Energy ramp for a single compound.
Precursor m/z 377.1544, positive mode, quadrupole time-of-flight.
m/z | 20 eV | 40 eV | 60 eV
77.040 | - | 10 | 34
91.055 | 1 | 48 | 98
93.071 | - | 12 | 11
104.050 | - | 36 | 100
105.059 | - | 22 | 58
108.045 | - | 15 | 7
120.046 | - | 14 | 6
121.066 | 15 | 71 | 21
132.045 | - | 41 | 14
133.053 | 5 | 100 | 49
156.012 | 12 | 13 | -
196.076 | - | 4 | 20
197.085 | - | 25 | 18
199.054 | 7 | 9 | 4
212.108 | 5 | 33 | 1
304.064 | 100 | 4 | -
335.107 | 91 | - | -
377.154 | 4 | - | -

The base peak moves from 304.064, C15H14NO4S+, at the lowest energy to 104.050, C7H6N+, at the highest.
adduct	[M+H]+
fragments	335.107 C16H19N2O4S+; 304.064 C15H14NO4S+; 212.108 C14H14NO+; 196.076 C13H10NO+; 156.012 C6H6NO2S+; 133.053 C8H7NO+; 132.045 C8H6NO+; 121.066 C8H9O+
formula	C19H24N2O4S
smiles	Cc1cccc(OCC(=O)Nc2ccc(S(=O)(=O)N(C)C(C)C)cc2)c1
